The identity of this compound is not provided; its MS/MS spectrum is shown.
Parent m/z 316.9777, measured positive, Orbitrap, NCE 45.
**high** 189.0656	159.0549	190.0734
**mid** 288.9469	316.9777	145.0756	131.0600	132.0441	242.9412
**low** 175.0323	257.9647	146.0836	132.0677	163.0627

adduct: [M+H]+
formula: C10H9IN2O2
smiles: C(=O)(OC)c1ccc2c(I)n(C)nc2c1
